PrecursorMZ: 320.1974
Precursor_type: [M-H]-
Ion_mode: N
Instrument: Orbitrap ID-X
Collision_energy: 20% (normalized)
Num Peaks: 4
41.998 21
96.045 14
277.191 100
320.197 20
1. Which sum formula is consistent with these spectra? C17H27N3O3
2. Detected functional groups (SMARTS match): amide; pyrimidine
3. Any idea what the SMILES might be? CCn1cc(CNC(=O)CCCC2CCCCC2)c(=O)[nH]c1=O
4. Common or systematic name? 4-cyclohexyl-N-[(1-ethyl-2,4-dioxo-1,2,3,4-tetrahydropyrimidin-5-yl)methyl]butanamide
